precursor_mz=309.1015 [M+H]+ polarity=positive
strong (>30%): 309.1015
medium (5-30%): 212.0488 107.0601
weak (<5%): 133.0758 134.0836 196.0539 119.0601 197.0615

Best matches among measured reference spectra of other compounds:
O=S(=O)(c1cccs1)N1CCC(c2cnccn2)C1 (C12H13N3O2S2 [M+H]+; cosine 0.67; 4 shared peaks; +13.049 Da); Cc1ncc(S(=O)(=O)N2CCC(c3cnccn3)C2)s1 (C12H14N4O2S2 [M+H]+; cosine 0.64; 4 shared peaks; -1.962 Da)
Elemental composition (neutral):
C13H16N4O3S
Resolved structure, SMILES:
Cc1noc(C)c1S(=O)(=O)NC1CN(c2ccccn2)C1
Identified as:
3,5-dimethyl-N-[1-(pyridin-2-yl)azetidin-3-yl]-1,2-oxazole-4-sulfonamide
Which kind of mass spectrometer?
Orbitrap ID-X
Energy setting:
20% (normalized)
